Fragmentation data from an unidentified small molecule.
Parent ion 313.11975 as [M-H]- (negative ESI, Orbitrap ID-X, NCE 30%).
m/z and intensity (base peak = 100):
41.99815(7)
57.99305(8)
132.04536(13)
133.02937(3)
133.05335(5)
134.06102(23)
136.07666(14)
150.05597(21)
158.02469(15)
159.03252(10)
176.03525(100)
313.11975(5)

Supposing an [M-H]- ion, M works out to 313.11975 + 1.0073 = 314.1270 Da.
Got 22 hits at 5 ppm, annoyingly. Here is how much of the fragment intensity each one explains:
C8H20FN6O4P +0.8 ppm, 73%
C17H18N2O4 +1.2 ppm, 100%
C15H20F2N2OS +1.9 ppm, 74%
C14H19FN2O5 -2.5 ppm, 93%
C11H19N6O3P +4.5 ppm, 100%
Fragment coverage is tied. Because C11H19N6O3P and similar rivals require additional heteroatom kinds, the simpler C17H18N2O4 is chosen (+1.2 ppm; RDBE 10).
Taking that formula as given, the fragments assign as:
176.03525 C9H6NO3-, loss of C8H11NO
159.03252 C9H5NO2-, loss of C8H12NO2
158.02469 C9H4NO2-, loss of C8H13NO2
150.05597 C8H8NO2-, loss of C9H9NO2
136.07666 C8H10NO-, loss of C9H7NO3
134.06102 C8H8NO-, loss of C9H9NO3
132.04536 C8H6NO-, loss of C9H11NO3
Is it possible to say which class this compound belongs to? Benzenoids > Benzene and substituted derivatives > Phenylacetamides
Identification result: HPOB (C17H18N2O4) with SMILES O=C(NO)c1ccc(CC(=O)N(CCO)c2ccccc2)cc1.
